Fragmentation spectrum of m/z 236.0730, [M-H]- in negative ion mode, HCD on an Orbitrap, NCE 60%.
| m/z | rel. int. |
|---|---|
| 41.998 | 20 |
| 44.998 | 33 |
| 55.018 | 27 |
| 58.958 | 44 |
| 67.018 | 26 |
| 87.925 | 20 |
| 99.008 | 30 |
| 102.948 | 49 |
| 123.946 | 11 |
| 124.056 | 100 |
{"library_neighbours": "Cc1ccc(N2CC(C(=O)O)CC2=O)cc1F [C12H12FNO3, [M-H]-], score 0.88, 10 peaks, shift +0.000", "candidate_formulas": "C12H12FNO3 (+0.7 ppm), C8H11N7S (+2.6 ppm), C9H13F2NO4 (-4.2 ppm); 6 CHNOPSFCl formulas within 5 ppm", "formula": "C12H12FNO3", "fragments": "124.056 C7H7FN-; 99.008 C4H3O3-; 67.018 C4H3O-; 55.018 C3H3O-; 44.998 CHO2-", "smiles": "Cc1cc(N2CC(C(=O)O)CC2=O)ccc1F"}
